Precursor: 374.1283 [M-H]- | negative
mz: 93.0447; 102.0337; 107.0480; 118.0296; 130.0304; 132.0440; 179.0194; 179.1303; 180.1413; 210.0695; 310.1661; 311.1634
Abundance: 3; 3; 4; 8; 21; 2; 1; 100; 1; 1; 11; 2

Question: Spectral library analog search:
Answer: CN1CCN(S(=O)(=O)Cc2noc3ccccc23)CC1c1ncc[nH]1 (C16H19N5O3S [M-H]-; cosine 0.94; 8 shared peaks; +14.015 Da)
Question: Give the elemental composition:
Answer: C17H21N5O3S
Question: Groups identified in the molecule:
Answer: tertiary amine, sulfonamide, benzene ring, piperazine, imidazole
Question: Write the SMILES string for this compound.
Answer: CCN1CCN(S(=O)(=O)Cc2noc3ccccc23)CC1c1ncc[nH]1
Question: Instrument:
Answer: Bruker timsTOF Pro 2
Question: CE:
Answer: stepped 20/40/60 eV
Question: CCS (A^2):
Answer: 193.6
